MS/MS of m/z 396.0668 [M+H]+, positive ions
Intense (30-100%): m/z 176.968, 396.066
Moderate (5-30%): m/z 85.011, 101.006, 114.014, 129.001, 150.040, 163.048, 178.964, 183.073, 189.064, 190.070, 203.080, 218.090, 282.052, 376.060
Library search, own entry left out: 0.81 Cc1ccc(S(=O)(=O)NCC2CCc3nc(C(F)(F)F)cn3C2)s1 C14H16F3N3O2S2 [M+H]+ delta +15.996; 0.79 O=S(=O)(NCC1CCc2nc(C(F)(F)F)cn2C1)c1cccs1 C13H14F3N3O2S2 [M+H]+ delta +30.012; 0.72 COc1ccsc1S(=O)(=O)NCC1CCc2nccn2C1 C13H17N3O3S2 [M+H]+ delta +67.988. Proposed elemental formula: C14H16F3N3O3S2. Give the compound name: 3-methoxy-N-{[2-(trifluoromethyl)-5H,6H,7H,8H-imidazo[1,2-a]pyridin-6-yl]methyl}thiophene-2-sulfonamide. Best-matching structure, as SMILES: COc1ccsc1S(=O)(=O)NCC1CCc2nc(C(F)(F)F)cn2C1. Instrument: Bruker timsTOF Pro 2. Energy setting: 40 eV. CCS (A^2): 179.8.
